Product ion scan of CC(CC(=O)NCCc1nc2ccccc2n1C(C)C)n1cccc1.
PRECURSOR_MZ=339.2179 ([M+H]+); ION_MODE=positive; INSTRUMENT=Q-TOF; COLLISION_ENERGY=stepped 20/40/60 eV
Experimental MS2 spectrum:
92.050 7 C6H6N+
94.066 16 C6H8N+
133.077 10 C8H9N2+
145.077 100 C9H9N2+
147.091 5 C9H11N2+
162.103 5 C9H12N3+
187.123 28 C12H15N2+
204.150 3 C12H18N3+
297.170 2 C17H21N4O+
339.218 82 C20H27N4O+
Collision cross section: 177.8
